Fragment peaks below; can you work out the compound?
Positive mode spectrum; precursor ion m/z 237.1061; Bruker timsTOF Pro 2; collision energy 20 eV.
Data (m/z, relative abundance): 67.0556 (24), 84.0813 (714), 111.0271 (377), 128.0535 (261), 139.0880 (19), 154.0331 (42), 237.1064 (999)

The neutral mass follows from [M+H-CH3OH]+ as 237.1061 + 31.0189 = 268.1250 Da.
My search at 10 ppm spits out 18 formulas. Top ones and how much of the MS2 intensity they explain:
C13H20N2O2S +1.8 ppm, 100%
C10H21FN2O3S -2.4 ppm, 97%
C10H18F2N2O4 +5.9 ppm, 74%
C9H20N2O7 -7.5 ppm, 51%
Going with C13H20N2O2S here - most fragments fit it, +1.8 ppm off, RDBE 5.
Assigned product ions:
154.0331 C7H8NOS+, loss of C5H9N
128.0535 C6H10NS+, loss of C6H7NO
111.0271 C6H7S+, loss of C6H10N2O
84.0813 C5H10N+, loss of C7H7NOS
Here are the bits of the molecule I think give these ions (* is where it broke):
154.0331 *C(=O)NCCc1ccsc1
128.0535 *NCCc1ccsc1
111.0271 *CCc1ccsc1
84.0813 *NCC1(*)CCC1
Hence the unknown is COC1(CNC(=O)NCCc2ccsc2)CCC1, corresponding to C13H20N2O2S.
